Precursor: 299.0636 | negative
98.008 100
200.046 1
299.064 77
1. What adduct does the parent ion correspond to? [M-H]-
2. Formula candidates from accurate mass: C10H12N4O7 (+0.9 ppm), C11H16N4O2S2 (-2.0 ppm), C9H16O11 (+5.4 ppm); 58 CHNOPSFCl formulas within 10 ppm
3. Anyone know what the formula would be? C11H16N4O2S2
4. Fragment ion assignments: 98.008 C4H4NS-
5. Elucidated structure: n1(C)cc(S(=O)(=O)NC(C)(C)c2ncc(C)s2)cn1
6. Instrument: Bruker timsTOF Pro 2
7. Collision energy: 20 eV
8. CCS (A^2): 169.4
